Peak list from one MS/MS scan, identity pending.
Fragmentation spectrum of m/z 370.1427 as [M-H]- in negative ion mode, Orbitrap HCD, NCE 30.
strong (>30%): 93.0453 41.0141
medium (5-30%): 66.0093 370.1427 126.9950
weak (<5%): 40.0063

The [M-H]- assignment implies a neutral mass of 370.1427 + 1.0073 = 371.1500 Da.
formula_candidates=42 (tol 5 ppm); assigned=C19H22ClN5O; error=-3.5 ppm; rdbe=11
Going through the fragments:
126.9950 C6H4ClO-, loss of C13H17N5
93.0453 C5H5N2-, loss of C14H16ClN3O
66.0093 C2N3-, loss of C17H21ClN2O
41.0141 CHN2-, loss of C18H20ClN3O
Pieces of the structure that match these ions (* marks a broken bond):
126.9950 *Oc1ccc(Cl)cc1
93.0453 *Nc1ccncc1
66.0093 *N=C(*)NC#N
Best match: N(C(=NCCCCCCOc1ccc(Cl)cc1)NC#N)c1ccncc1 [C19H22ClN5O]
Assigned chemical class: Benzenoids / Phenol ethers
